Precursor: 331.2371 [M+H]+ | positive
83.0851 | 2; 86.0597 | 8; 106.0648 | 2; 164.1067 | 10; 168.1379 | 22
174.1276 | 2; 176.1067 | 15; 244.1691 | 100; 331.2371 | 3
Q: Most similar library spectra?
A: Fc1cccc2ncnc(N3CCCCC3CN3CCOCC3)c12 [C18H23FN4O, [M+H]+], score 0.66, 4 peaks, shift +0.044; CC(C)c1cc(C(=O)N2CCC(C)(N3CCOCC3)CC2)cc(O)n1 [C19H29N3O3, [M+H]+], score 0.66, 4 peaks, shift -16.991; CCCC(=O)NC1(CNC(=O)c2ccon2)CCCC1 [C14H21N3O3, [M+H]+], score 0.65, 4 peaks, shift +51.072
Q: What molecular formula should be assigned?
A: C20H30N2O2
Q: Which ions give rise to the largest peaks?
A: 244.1691 C16H22NO+, 176.1067 C11H14NO+, 168.1379 C10H18NO+
Q: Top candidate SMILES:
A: CC(C)NC(=O)C1(c2ccc(NC(=O)C(C)C)cc2)CCCCC1
Q: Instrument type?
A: Orbitrap ID-X
Q: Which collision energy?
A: NCE 30
